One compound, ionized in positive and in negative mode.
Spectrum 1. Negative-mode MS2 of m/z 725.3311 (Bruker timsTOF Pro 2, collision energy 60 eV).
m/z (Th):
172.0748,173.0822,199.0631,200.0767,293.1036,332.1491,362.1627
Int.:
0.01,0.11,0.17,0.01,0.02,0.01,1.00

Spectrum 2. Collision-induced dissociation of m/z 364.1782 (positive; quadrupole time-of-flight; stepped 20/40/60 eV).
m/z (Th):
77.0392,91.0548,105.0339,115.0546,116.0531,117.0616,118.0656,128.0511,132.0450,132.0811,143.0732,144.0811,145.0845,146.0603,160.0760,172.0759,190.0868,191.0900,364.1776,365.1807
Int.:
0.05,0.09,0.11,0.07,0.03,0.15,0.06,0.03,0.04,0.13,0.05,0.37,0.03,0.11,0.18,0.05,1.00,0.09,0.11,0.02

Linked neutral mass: 363.1692 from 725.3311 as [2M-H]-; 363.1709 from 364.1782 as [M+H]+
FORMULA: C20H21N5O2
FRAGMENTS: from the [2M-H]- precursor, 362.1627 C20H20N5O2-; 199.0631 C10H7N4O-
SMILES: Cc1nc(-c2cccc(NC(=O)c3ccccc3N3CCOCC3)c2)n[nH]1
